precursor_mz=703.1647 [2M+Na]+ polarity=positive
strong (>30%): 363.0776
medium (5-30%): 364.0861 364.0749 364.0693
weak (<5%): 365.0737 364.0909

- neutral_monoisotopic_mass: 340.0882
- What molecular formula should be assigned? C18H16N2O3S
- MS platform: Bruker timsTOF Pro 2
- CE: 40 eV
